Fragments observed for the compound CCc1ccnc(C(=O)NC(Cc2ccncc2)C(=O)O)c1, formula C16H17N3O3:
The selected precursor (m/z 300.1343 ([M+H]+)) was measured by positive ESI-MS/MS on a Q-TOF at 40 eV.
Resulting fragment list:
m/z (Th), intensity [%]
104.0500, 27
106.0656, 38
122.0604, 3
134.0605, 8
150.0559, 100
151.0876, 3
